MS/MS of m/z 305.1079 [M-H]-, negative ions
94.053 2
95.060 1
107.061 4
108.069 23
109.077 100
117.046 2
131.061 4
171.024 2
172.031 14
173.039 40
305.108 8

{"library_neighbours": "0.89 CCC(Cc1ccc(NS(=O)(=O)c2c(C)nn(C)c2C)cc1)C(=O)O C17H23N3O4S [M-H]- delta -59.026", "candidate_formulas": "C14H18N4O2S (+0.4 ppm), C12H20FN2O4P (+2.3 ppm), C9H13F3N8O (-4.1 ppm), C11H17ClF2N6 (-6.4 ppm), C10H18N4O7 (-7.8 ppm); 42 CHNOPSFCl formulas within 10 ppm", "formula": "C14H18N4O2S", "smiles": "Cc1nn(C)c(C)c1S(=O)(=O)Nc1cccnc1C1CC1", "instrument": "Bruker timsTOF Pro 2", "collision_energy": "40 eV", "ccs": "181.3"}
